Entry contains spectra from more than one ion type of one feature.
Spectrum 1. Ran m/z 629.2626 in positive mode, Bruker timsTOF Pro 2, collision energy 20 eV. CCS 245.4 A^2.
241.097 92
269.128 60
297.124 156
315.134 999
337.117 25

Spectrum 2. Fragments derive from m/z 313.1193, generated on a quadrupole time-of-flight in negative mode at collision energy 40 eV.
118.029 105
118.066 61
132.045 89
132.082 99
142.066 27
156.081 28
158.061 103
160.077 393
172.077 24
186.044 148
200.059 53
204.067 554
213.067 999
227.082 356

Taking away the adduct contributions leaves 314.1277 from 629.2626 as [2M+H]+, 314.1266 from 313.1193 as [M-H]-.
Q: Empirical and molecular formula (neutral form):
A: C17H18N2O4
Q: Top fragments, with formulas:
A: from the [2M+H]+ precursor, 315.134 C17H19N2O4+; 297.124 C17H17N2O3+; 269.128 C16H17N2O2+; 241.097 C14H13N2O2+
Q: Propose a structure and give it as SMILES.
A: CC(Cc1ccc(NC(=O)c2cc(C3CC3)no2)cc1)C(=O)O
Q: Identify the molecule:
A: 3-[4-(3-cyclopropyl-1,2-oxazole-5-amido)phenyl]-2-methylpropanoic acid
